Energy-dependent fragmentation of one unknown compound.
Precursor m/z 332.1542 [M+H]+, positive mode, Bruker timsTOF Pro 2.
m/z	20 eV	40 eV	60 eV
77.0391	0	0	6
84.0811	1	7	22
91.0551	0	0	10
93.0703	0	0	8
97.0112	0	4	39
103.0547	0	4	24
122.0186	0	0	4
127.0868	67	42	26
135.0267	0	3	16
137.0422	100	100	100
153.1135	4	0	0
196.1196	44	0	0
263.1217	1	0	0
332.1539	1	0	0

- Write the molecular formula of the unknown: C16H21N5OS
- Molecular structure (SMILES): O=C(NC1CCCc2sccc21)N1CCCC1Cn1ccnn1
